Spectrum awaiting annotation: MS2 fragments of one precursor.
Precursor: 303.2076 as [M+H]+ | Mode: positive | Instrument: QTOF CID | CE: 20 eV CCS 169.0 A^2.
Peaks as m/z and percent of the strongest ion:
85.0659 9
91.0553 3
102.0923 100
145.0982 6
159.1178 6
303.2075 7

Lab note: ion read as [M+H]+, so M = 303.2076 - 1.0073 = 302.2003 Da.
Mass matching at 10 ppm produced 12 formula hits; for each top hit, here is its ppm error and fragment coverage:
C15H27FN2O3 -0.8 ppm, 93%
C18H26N2O2 +3.0 ppm, 100%
C11H23FN8O +8.1 ppm, 100%
C15H30N2O2S -8.2 ppm, 93%
Fragment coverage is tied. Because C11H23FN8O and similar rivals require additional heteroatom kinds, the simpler C18H26N2O2 is chosen (+3.0 ppm; RDBE 7).
Assign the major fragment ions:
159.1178 C12H15+, loss of C6H12N2O2
145.0982 C6H13N2O2+, loss of C12H14
102.0923 C5H12NO+, loss of C13H15NO
85.0659 C5H9O+, loss of C13H18N2O
Annotation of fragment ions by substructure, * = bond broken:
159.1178 *C1(Cc2ccccc2)CCCC1
145.0982 *NC(=O)NC1CCOCC1
102.0923 *NC1CCOCC1
85.0659 *C1CCOCC1
Candidate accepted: O=C(NC1CCOCC1)NC1(Cc2ccccc2)CCCC1, C18H26N2O2.
